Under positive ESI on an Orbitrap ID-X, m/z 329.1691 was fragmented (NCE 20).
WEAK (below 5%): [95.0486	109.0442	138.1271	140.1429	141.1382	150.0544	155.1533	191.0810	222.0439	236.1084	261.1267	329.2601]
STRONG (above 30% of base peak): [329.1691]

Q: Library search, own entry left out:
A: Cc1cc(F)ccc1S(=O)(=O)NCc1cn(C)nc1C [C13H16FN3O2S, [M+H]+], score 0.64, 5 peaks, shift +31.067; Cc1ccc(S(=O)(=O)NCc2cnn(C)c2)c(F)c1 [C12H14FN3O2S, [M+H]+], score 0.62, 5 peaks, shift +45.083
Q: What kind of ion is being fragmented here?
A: [M+H]+
Q: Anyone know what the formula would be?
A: C16H25FN2O2S
Q: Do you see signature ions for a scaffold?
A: 109.0442 = fluorobenzyl
Q: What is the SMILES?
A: C1CN(C(C)C)CCC1CNS(=O)(=O)Cc1ccc(F)cc1
